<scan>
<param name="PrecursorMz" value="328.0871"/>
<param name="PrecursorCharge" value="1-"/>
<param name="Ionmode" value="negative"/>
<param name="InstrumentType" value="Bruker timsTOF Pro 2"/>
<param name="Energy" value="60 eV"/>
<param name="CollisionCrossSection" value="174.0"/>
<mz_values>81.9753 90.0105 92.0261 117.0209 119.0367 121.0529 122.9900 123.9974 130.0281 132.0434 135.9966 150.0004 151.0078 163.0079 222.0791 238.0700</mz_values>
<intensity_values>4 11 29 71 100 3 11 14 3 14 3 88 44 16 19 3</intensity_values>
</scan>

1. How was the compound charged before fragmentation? [M-H]-
2. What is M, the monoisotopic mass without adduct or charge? 329.0946
3. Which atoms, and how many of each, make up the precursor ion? C15H14N5O2S-
4. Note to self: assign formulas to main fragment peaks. 163.0079 C6H3N4S-; 151.0078 C5H3N4S-; 130.0281 C8H4NO-; 119.0367 C5H3N4-; 117.0209 C5HN4-
5. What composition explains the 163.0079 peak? C6H3N4S-
6. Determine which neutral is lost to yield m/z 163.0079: C9H11NO2
7. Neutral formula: C15H15N5O2S
8. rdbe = 11
9. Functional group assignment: amide; methoxy; thioether; benzene ring; imidazole; pyrimidine
10. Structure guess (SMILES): COc1ccc(C)cc1NC(=O)CSc1ncnc2[nH]cnc12
